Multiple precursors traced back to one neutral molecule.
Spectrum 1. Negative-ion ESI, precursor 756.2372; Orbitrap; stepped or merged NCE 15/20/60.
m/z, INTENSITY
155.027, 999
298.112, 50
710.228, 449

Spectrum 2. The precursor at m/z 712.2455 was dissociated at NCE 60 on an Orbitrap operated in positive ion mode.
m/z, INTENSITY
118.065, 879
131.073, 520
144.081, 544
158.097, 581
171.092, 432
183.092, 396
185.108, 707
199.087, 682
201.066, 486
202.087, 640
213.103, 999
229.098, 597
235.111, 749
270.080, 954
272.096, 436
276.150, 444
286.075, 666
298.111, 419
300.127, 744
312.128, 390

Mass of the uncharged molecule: 711.2390 from 756.2372 as [M+HCOO]-; 711.2382 from 712.2455 as [M+H]+.
formula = C39H39Cl2N5O4
fragments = from the [M+H]+ precursor, 213.103 C13H13N2O+, 199.087 C12H11N2O+, 185.108 C12H13N2+, 131.073 C9H9N+, 118.065 C8H8N+
smiles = Cc1cc(OCCCc2c3n(c4c(-c5c(C)nn(C)c5C)c(Cl)ccc24)C(C)CN(c2cn(C)c4ccc(C(=O)O)cc24)C3=O)cc(C)c1Cl
